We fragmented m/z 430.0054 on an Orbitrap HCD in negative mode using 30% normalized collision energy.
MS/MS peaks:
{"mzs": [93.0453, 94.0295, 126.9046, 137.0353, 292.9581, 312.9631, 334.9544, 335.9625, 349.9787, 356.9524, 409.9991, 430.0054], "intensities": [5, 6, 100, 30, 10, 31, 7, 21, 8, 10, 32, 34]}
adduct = [M-H]-
formula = C15H15FIN3O3
fragments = 409.9991 C15H13IN3O3-; 349.9787 C13H9IN3O-; 335.9625 C12H7IN3O-; 312.9631 C11H7FIN2-; 292.9581 C11H6IN2-; 126.9046 I-; 93.0453 C5H5N2-
class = Organoheterocyclic compounds > Pyridines and derivatives > Pyridinecarboxylic acids and derivatives
smiles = O=C(NCC(O)CO)c1ccncc1Nc1ccc(I)cc1F
name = Pimasertib
